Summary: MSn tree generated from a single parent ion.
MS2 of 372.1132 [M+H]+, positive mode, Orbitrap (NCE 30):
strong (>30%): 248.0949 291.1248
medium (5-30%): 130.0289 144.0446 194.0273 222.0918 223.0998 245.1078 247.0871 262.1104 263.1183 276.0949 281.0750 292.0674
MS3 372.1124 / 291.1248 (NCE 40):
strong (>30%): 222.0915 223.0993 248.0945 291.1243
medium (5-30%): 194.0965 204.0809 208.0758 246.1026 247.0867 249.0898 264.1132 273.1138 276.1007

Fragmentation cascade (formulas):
C17H18N5O3S+, minus H3NO2S gives C17H15N4O+
Formula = C17H17N5O3S
Smiles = Cc1cc(S(N)(=O)=O)cc(NC(=O)c2cccc(-n3ccnn3)c2)c1C
